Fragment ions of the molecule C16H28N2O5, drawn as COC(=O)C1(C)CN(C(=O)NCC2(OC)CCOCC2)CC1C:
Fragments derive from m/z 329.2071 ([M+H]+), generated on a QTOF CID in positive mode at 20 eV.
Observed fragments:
97.065   0.02 [C6H9O+] / 156.103   0.23 [C8H14NO2+] / 158.118   0.04 [C8H16NO2+] / 184.098   0.08 [C9H14NO3+] / 201.125   0.02 [C9H17N2O3+] / 267.171   0.05 [C14H23N2O3+] / 297.182   1.00 [C15H25N2O4+] / 329.208   0.07 [C16H29N2O5+]
